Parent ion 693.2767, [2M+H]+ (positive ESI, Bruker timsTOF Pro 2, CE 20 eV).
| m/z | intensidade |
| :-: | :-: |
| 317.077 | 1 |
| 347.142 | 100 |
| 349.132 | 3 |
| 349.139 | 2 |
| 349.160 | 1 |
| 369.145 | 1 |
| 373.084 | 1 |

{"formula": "C18H22N2O3S", "precursor_ion": "C36H45N4O6S2+"}
